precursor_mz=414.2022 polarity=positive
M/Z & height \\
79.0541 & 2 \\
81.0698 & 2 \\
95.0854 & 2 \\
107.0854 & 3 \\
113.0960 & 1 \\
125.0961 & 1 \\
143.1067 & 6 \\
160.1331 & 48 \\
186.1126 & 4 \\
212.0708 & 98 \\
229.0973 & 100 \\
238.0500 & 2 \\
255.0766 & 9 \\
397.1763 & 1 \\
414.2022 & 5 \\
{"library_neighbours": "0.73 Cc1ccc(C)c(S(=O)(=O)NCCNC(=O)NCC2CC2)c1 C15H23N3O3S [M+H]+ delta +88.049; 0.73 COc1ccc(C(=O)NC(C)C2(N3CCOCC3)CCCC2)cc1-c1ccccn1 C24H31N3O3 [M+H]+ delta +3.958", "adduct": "[M+H]+", "neutral_mass": "413.1951", "candidate_formulas": "C22H27N3O5 (-0.4 ppm), C13H29FN7O5P (-0.6 ppm), C20H32NO6P (-4.4 ppm); 46 CHNOPSFCl formulas within 5 ppm", "formula": "C22H27N3O5", "smiles": "C1CC(C(CCO)NC(=O)Nc2ccc(Oc3ccccc3C(N)=O)cc2)CCO1", "instrument": "Orbitrap ID-X", "collision_energy": "NCE 20%"}
